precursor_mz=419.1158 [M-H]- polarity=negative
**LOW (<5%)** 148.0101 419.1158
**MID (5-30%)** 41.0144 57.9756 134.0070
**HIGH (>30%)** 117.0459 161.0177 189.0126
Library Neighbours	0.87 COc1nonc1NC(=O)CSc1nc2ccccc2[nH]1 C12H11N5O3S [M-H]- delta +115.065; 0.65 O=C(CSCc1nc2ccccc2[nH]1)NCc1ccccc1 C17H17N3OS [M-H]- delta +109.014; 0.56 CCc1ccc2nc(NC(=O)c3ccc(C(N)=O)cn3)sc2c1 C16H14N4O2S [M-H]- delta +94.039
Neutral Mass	420.1232
Candidate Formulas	C20H19F3N4OS (-0.2 ppm), C18H21F4N2O3P (+1.2 ppm), C11H26Cl2N8O3S (+1.2 ppm); 110 CHNOPSFCl formulas within 5 ppm
Formula	C20H19F3N4OS
Precursor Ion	C20H18F3N4OS-
Smiles	c1cccc2nc(SCC(=O)N3CCN(c4cccc(C(F)(F)F)c4)CC3)[nH]c12
Name	2-[(2-oxo-2-{4-[3-(trifluoromethyl)phenyl]-1-piperazinyl}ethyl)sulfanyl]-1H-benzimidazole
Instrument	Orbitrap ID-X, MSn scans merged into one pseudo-MS2
Collision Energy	merged NCE 20/30/40/60
